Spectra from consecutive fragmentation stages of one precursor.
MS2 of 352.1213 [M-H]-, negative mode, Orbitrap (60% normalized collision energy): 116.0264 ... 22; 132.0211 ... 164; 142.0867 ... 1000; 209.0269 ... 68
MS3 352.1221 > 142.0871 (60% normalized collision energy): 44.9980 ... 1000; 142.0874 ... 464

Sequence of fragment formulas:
C17H22NO5S- -(C10H10O3S)-> C7H12NO2-
{"formula": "C17H23NO5S", "smiles": "CCS(=O)(=O)c1ccc(CC(=O)NC2(C(=O)O)CCCCC2)cc1"}
